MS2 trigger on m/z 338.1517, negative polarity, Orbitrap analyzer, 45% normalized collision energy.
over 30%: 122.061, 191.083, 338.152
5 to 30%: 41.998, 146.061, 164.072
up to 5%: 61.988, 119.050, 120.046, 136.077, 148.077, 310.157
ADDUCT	[M-H]-
NEUTRAL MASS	339.1583
FORMULA	C19H21N3O3
SMILES	CCc1cc(C(=O)N2CCN(C(=O)c3ccccc3)CC2)cc(=O)[nH]1
NAME	4-(4-benzoylpiperazine-1-carbonyl)-6-ethyl-1,2-dihydropyridin-2-one
